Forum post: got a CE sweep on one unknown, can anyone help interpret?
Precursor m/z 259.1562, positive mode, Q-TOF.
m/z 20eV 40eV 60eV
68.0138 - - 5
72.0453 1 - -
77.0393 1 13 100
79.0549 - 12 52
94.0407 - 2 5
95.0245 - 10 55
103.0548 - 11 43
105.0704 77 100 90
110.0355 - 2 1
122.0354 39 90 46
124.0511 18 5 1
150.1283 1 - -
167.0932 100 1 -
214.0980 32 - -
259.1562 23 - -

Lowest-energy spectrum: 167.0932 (C7H11N4O+) on top. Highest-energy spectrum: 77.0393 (C6H5+) on top.
{"adduct": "[M+H]+", "fragments": "214.0980 C12H12N3O+, 167.0932 C7H11N4O+, 124.0511 C5H6N3O+, 122.0354 C5H4N3O+, 105.0704 C8H9+, 103.0548 C8H7+, 95.0245 C4H3N2O+, 79.0549 C6H7+", "formula": "C14H18N4O", "name": "N,N-dimethyl-5-{[(2-methylphenyl)methyl]amino}-1H-pyrazole-4-carboxamide", "smiles": "Cc1ccccc1CNc1[nH]ncc1C(=O)N(C)C"}
